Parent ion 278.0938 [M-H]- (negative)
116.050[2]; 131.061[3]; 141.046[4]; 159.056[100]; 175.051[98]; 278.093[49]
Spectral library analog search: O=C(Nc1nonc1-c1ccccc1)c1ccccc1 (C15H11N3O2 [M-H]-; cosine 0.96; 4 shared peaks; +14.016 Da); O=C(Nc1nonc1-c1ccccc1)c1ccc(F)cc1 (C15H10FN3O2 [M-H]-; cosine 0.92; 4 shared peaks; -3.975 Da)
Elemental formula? C16H13N3O2
What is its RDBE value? 12
Which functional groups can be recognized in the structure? amide; benzene ring
Enter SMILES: Cc1ccccc1C(=O)Nc1nonc1-c1ccccc1
Instrument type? Bruker timsTOF Pro 2
Which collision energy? 20/40/60 eV combined
CCS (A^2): 163.9
